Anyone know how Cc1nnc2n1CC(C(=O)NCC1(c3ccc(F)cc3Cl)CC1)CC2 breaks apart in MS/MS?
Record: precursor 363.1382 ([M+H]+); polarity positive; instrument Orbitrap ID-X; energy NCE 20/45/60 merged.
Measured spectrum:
110.0713 15 C5H8N3+
136.0870 33 C7H10N3+
143.0060 31 C7H5ClF+
147.0606 31 C10H8F+
148.0684 69 C10H9F+
155.0059 36 C8H5ClF+
183.0374 19 C10H9ClF+
363.1382 100 C18H21ClFN4O+
